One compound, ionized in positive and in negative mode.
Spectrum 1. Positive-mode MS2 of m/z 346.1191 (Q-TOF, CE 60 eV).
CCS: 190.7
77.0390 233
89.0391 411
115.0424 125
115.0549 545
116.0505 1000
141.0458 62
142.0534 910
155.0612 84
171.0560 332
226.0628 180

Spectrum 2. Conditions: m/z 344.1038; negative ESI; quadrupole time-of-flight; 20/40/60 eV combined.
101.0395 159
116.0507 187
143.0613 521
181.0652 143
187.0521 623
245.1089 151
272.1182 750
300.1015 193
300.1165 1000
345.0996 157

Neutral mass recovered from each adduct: 345.1118 from 346.1191 as [M+H]+, 345.1111 from 344.1038 as [M-H]-.
{"formula": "C20H15N3O3", "fragments": "from the [M-H]- precursor, 300.1165 C19H14N3O-, 272.1182 C18H14N3-, 187.0521 C10H7N2O2-, 143.0613 C9H7N2-, 101.0395 C8H5-", "smiles": "c1(C(=O)NCC#Cc2ccccc2)cc(C(=O)O)nn1-c1ccccc1", "name": "1-phenyl-5-[(3-phenylprop-2-yn-1-yl)carbamoyl]-1H-pyrazole-3-carboxylic acid"}
